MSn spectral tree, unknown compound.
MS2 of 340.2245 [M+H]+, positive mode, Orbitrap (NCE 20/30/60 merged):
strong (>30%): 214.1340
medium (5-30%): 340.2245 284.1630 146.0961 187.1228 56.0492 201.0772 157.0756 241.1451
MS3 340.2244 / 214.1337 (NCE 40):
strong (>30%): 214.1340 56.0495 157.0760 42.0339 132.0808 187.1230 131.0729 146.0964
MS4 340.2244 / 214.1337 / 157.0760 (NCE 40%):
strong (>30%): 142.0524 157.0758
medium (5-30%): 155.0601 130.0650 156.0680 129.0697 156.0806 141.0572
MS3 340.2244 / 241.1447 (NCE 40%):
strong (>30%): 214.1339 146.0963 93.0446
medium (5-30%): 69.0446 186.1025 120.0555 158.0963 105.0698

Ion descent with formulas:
C18H26N7+, minus C5H10N4 gives C13H16N3+, minus C3H7N gives C10H9N2+
- Chemical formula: C18H25N7
- Structure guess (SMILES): n1nnc(CNc2cnn(-c3cc(C)ccc3C)c2C)n1C(C)(C)C
